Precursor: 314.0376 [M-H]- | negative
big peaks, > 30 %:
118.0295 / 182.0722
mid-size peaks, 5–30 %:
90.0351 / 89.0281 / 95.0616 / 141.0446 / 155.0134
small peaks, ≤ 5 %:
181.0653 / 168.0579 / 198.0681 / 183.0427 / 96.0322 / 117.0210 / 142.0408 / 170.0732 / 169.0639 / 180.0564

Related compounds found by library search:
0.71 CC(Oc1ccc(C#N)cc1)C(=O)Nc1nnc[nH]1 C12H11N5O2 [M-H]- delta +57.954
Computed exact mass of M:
315.0444
Which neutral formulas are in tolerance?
C12H14ClN3O3S (+1.4 ppm), C10H16ClF2N3S2 (+2.1 ppm), C9H15ClFN3O4S (-2.2 ppm), C11H16Cl2FNO4 (+2.7 ppm), C9H18ClN3O3S2 (-9.3 ppm); 68 CHNOPSFCl formulas within 10 ppm
Which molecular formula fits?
C12H14ClN3O3S
MS2 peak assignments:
118.0295 C7H4NO-, 95.0616 C5H7N2-, 90.0351 C6H4N-, 89.0281 C6H3N-
Functional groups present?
alcohol, aniline nitrogen, sulfonamide, benzene ring, imidazole, aryl chloride
Candidate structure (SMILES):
OCc1cccc(NS(=O)(=O)c2cn(C)c(C)n2)c1Cl
Instrument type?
Bruker timsTOF Pro 2
Energy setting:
60 eV
Collision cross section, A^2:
173.7
